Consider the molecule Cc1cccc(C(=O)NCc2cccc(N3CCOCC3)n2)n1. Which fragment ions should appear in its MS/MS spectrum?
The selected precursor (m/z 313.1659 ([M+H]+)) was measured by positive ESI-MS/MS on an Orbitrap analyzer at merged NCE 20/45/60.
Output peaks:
313.1657: 100% <C17H21N4O2+> | 195.1129: 8% | 177.1024: 66% <C10H13N2O+> | 147.0916: 6% <C9H11N2+> | 134.0838: 8% <C8H10N2+> | 133.0759: 19% <C8H9N2+> | 132.0680: 7% <C8H8N2+> | 120.0680: 11% <C7H8N2+> | 110.0599: 18% | 106.0649: 19% | 94.0649: 6% <C6H8N+> | 92.0492: 9% <C6H6N+>
